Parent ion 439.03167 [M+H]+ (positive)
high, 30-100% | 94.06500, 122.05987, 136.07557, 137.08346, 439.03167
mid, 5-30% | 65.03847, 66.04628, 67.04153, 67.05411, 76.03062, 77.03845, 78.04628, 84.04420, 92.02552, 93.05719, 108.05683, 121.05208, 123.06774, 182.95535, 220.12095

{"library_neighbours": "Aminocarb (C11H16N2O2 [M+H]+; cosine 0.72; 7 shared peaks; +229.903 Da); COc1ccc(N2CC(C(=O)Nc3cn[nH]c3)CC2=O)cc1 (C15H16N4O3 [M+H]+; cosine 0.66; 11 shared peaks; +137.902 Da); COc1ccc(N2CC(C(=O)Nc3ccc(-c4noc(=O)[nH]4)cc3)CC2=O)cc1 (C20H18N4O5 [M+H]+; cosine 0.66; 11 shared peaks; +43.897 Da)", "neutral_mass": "438.0249", "formula": "C18H19BrN2O4S", "smiles": "COc1ccc(N2CC(CNS(=O)(=O)c3ccc(Br)cc3)CC2=O)cc1", "instrument": "Orbitrap ID-X, MSn scans merged into one pseudo-MS2", "collision_energy": "NCE 20/40/45/60 merged"}
